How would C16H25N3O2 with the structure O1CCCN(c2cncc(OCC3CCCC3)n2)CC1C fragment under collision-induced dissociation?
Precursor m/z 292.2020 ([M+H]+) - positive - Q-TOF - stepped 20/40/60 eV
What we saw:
96.0590 (6, C6H8O+), 124.0517 (6, C5H6N3O+), 124.0886 (3, C6H10N3+), 152.0827 (5, C7H10N3O+), 181.0984 (6), 210.1245 (100, C10H16N3O2+), 292.2029 (91, C16H26N3O2+)
